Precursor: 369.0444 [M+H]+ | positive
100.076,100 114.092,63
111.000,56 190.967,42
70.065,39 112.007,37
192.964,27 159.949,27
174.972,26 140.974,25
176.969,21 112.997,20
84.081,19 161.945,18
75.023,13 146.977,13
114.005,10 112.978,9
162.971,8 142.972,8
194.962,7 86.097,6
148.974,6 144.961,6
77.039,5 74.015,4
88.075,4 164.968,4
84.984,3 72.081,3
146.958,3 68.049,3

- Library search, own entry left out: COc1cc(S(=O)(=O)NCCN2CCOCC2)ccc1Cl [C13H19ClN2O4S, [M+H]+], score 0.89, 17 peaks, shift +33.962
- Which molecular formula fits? C13H18Cl2N2O4S
- For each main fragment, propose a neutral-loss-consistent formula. 174.972 C7H5Cl2O+, 114.092 C6H12NO+, 111.000 C6H4Cl+, 100.076 C5H10NO+, 70.065 C4H8N+
- Best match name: 2,5-dichloro-4-methoxy-N-[2-(morpholin-4-yl)ethyl]benzene-1-sulfonamide
- Give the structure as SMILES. c1(S(=O)(=O)NCCN2CCOCC2)cc(Cl)c(OC)cc1Cl
- Instrument: Bruker timsTOF Pro 2
- CE: 60 eV
- CCS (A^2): 179.3
